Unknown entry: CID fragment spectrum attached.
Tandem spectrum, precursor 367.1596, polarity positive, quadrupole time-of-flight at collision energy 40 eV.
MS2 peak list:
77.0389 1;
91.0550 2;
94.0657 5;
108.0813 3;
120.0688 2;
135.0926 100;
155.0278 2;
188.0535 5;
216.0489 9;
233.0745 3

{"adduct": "[M+H]+", "formula": "C20H22N4OS", "name": "2-benzyl-4-methyl-N-(2-methyl-4,5,6,7-tetrahydro-2H-indazol-4-yl)-1,3-thiazole-5-carboxamide", "smiles": "Cc1nc(Cc2ccccc2)sc1C(=O)NC1CCCc2nn(C)cc21"}
